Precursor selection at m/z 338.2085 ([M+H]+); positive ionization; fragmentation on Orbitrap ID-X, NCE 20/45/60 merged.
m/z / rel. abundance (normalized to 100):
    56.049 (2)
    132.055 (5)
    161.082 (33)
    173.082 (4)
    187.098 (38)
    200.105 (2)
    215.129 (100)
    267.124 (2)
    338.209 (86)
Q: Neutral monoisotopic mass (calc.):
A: 337.2015
Q: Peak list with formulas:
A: 215.129 C12H15N4+, 187.098 C10H11N4+, 173.082 C9H9N4+, 161.082 C8H9N4+, 132.055 C7H6N3+
Q: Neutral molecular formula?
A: C18H23N7
Q: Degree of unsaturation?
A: 11
Q: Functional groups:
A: aniline nitrogen; piperidine; pyrimidine
Q: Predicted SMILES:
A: N(C)(c1ncc(C)cn1)C1CCCN(c2ncnc3c2ccn3C)C1
